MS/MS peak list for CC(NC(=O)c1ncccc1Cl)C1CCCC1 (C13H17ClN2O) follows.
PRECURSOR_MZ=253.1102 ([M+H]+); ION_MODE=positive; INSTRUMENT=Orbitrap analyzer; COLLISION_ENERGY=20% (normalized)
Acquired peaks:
[55.054,8.4%] (C4H7+)
[97.101,22.3%] (C7H13+)
[157.016,100.0%] (C6H6ClN2O+)
[253.110,15.6%] (C13H18ClN2O+)
